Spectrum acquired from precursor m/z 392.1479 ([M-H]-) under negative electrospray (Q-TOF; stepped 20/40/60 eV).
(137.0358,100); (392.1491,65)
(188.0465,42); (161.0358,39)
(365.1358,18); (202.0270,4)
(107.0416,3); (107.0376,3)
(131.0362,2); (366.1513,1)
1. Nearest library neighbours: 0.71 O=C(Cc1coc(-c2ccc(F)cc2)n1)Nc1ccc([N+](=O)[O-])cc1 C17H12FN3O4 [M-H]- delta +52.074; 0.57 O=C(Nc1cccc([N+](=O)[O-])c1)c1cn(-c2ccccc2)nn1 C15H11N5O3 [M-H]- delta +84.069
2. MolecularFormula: C19H19N7O3
3. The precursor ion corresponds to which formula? C19H18N7O3-
4. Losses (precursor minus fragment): CHN (hydrogen cyanide) to 365.1358
5. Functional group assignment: amide, nitro, benzene ring, piperidine, pyrazole, pyrimidine
6. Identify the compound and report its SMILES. O=C(NC1CCN(c2ncccn2)CC1)c1cnn(-c2ccc([N+](=O)[O-])cc2)c1
